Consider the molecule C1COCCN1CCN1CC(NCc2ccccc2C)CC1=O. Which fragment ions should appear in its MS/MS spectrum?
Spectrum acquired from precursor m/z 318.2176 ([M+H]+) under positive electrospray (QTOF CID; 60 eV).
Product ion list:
m [5-30%]: [77.040 [C6H5+] 79.055 [C6H7+] 103.055 [C8H7+] 110.061 [C6H8NO+] 82.066 [C5H8N+]]
s [>30%]: [105.070 [C8H9+]]
Ion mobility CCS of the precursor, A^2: 175.7
